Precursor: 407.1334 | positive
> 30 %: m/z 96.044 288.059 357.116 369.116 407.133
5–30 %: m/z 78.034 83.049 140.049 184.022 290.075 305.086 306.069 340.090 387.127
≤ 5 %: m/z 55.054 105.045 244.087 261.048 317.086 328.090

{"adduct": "[M+H]+", "candidate_formulas": "C22H19FN4OS (-0.6 ppm), C19H17F3N4O3 (+2.1 ppm), C12H25F2N4O5PS (+2.4 ppm), C24H20ClFN2O (+3.2 ppm); 90 CHNOPSFCl formulas within 5 ppm", "formula": "C22H19FN4OS", "smiles": "OCC1(F)CCN(c2nc(-c3ccccn3)nc3scc(-c4ccccc4)c23)C1", "instrument": "Orbitrap ID-X", "collision_energy": "stepped or merged NCE 20/45/60"}
